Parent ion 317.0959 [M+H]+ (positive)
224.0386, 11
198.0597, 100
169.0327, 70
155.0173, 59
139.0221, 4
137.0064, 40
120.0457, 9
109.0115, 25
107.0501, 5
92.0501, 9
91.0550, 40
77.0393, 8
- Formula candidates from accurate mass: C16H16N2O3S (+1.5 ppm), C13H23ClF2S2 (-3.6 ppm), C12H15F2N4O2P (-4.6 ppm), C12H22ClFO4S (-7.9 ppm); 63 CHNOPSFCl formulas within 10 ppm
- Proposed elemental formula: C16H16N2O3S
- Interpreted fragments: 198.0597 C9H12NO2S+, 169.0327 C8H9O2S+, 155.0173 C7H7O2S+
- Putative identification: 1,1-dioxo-N-phenyl-2,3,4,5-tetrahydro-1lambda6,4-benzothiazepine-4-carboxamide
- Candidate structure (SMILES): O=C(Nc1ccccc1)N1CCS(=O)(=O)c2ccccc2C1
- MS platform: Bruker timsTOF Pro 2
- Which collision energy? 40 eV
- CCS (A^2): 167.9
